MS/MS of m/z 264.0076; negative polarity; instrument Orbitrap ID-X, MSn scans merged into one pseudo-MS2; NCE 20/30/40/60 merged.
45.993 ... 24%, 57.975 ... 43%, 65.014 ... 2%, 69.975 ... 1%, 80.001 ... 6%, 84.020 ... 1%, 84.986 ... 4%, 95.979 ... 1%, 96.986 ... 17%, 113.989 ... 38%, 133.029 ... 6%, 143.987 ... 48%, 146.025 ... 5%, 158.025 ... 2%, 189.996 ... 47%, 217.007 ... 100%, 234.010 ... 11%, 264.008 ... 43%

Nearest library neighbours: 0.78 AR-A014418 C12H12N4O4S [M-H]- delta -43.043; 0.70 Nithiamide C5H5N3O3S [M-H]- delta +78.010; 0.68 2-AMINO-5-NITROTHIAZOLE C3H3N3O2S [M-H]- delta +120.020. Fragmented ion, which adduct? [M-H]-. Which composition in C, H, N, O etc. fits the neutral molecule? C10H7N3O4S. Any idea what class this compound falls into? Benzoic acids and derivatives. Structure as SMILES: O=C(Nc1ncc([N+](=O)[O-])s1)c1ccccc1O. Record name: Tizoxanide.
